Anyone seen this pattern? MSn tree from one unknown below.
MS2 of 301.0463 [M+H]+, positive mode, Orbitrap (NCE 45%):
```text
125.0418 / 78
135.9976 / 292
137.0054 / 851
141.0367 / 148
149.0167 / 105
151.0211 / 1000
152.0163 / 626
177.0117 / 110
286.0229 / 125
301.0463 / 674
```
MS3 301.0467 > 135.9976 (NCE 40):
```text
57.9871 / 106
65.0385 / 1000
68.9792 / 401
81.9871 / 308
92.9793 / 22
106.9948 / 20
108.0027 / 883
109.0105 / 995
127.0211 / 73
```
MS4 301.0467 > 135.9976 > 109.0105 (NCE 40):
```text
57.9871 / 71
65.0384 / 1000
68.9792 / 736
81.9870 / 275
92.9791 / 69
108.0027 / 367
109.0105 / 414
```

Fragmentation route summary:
C15H13N2OS2+ -(C8H9N2S)-> C7H4OS+
Question: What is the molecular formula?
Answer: C15H12N2OS2
Question: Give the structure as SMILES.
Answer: CSc1cccc(C(=O)Nc2ccc3scnc3c2)c1
